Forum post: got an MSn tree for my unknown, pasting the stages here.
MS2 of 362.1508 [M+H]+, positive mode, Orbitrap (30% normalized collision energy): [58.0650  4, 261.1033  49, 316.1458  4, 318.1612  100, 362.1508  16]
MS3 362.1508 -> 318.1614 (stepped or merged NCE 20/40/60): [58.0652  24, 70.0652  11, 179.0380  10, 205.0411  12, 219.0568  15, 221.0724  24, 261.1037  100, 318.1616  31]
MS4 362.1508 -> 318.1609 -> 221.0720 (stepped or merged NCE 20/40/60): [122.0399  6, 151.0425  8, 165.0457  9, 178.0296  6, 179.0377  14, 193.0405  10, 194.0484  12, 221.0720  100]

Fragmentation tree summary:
C18H21FN3O4+ -(CO2)-> C17H21FN3O2+ -(C6H11N)-> C11H10FN2O2+
{"formula": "C18H20FN3O4", "class": "Quinoline carboxylic acids", "name": "Levofloxacin", "smiles": "CC1COc2c(N3CCN(C)CC3)c(F)cc3c(=O)c(C(=O)O)cn1c23"}
